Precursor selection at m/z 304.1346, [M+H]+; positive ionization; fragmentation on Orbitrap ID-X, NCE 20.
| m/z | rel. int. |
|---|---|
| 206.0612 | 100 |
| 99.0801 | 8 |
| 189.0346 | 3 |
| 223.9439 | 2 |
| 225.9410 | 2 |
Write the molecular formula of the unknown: C17H18FNO3. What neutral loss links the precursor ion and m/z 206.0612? C6H10O. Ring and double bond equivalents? 9. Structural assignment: CC1(NC(=O)c2ccc(-c3ccc(F)cc3)o2)CCOCC1.
